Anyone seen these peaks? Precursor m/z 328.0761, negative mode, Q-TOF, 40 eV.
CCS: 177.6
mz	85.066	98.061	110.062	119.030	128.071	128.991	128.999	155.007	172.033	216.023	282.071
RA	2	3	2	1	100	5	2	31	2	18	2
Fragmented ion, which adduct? [M-H]-
Q: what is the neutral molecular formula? C15H17ClFNO4
Structural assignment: O=C(O)CC(NC(=O)CC1CCCO1)c1ccc(Cl)c(F)c1
